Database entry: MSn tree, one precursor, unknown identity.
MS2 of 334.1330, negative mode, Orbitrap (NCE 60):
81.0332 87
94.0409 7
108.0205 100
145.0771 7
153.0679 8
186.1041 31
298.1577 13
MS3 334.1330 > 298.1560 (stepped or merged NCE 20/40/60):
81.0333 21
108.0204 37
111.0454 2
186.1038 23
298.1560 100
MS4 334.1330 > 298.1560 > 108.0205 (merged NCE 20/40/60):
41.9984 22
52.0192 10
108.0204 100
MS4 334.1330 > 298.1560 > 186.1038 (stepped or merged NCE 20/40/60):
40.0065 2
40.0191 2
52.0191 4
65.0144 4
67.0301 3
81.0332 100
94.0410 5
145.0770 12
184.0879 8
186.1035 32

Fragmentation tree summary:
C17H21ClN3O2- -(ClH)-> C17H20N3O2- -(C13H18O)-> C4H2N3O-
C17H21ClN3O2- -(ClH)-> C17H20N3O2- -(C6H8O2)-> C11H12N3-
Question: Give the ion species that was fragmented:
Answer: [M+Cl]-
Question: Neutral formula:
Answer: C17H21N3O2
Question: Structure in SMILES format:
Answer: c1ccc(Cn2nccc2NC(=O)C2CCOCC2)cc1C
